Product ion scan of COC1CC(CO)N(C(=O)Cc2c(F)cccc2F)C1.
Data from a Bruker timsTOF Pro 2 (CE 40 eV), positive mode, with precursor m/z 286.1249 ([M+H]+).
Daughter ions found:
strong (>30%): 127.0362
medium (5-30%): 82.0665 100.0768 132.1027
weak (<5%): 80.0508 114.0925
